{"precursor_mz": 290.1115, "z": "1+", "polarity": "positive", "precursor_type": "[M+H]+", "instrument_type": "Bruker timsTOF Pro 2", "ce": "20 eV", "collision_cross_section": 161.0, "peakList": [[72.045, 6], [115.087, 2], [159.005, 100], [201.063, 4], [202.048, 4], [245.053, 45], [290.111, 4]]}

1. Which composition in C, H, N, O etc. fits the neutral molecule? C12H14F3N3O2
2. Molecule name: N-{2-[(dimethylcarbamoyl)amino]ethyl}-2,4,5-trifluorobenzamide
3. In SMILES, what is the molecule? CN(C)C(=O)NCCNC(=O)c1cc(F)c(F)cc1F
